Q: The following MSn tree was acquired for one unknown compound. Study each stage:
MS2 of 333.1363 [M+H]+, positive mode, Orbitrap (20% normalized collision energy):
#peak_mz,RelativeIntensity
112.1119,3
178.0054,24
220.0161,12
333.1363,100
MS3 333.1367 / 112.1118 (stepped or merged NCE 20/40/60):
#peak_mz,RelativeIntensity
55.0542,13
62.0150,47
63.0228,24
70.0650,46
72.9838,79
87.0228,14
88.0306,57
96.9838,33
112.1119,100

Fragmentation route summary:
C18H22ClN2O2+, minus C11H8ClNO2 gives C7H14N+
FORMULA: C18H21ClN2O2
NAME: 1-{[3-(2-chlorophenyl)-5-methyl-4-isoxazolyl]carbonyl}-3,5-dimethylpiperidine
SMILES: Cc1onc(-c2ccccc2Cl)c1C(=O)N1CC(C)CC(C)C1
